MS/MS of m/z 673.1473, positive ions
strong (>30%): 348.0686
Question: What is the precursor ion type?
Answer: [2M+Na]+
Question: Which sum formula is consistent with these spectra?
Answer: C13H10F3N5O2
Question: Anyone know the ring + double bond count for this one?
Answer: 10
Question: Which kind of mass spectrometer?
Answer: Bruker timsTOF Pro 2
Question: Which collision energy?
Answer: 20 eV
Question: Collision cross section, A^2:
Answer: 219.8
